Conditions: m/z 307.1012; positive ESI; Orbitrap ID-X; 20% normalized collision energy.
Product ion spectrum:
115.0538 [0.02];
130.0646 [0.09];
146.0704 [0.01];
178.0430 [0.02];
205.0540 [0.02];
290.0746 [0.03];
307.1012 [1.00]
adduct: [M+H]+
formula: C17H14N4S
fragments: 290.0746 C17H12N3S+; 130.0646 C9H8N+
name: 3,8-diphenyl-5,6-dihydro[1,2,4]triazolo[3,4-b][1,3,4]thiadiazepine
smiles: C1=C(c2ccccc2)Sc2nnc(-c3ccccc3)n2NC1
